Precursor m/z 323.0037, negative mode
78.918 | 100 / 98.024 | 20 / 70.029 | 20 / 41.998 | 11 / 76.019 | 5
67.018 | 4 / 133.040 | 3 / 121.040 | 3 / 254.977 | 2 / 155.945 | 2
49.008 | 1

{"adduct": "[M-H]-", "neutral_mass": "324.0110", "formula": "C13H13BrN2O3", "groups": "amide; alcohol; pyridine; furan; aryl bromide", "smiles": "OC(C)(CNC(=O)c1cncc(Br)c1)c1ccco1", "instrument": "Orbitrap ID-X", "collision_energy": "60% (normalized)"}
